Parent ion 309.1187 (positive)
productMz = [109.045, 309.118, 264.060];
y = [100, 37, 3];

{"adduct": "[M+H]+", "candidate_formulas": "C14H17FN4OS (+2.3 ppm), C14H20N4S2 (-4.9 ppm), C18H22Cl2 (+5.1 ppm); 41 CHNOPSFCl formulas within 10 ppm", "formula": "C14H17FN4OS", "fragments": "109.045 C7H6F+", "rdbe": "8", "smiles": "Cc1nnc(SCc2ccc(F)cc2)n1CC(=O)N(C)C", "name": "2-(3-{[(4-fluorophenyl)methyl]sulfanyl}-5-methyl-4H-1,2,4-triazol-4-yl)-N,N-dimethylacetamide", "instrument": "Bruker timsTOF Pro 2", "collision_energy": "20 eV", "ccs": "167.0"}
